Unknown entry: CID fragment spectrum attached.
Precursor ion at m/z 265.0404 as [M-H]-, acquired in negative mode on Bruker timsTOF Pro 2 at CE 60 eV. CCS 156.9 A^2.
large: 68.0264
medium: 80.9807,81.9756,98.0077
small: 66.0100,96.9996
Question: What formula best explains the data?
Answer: C10H10N4O3S
Question: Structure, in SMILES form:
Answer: O=C(CCn1cncn1)Nc1cc(C(=O)O)cs1
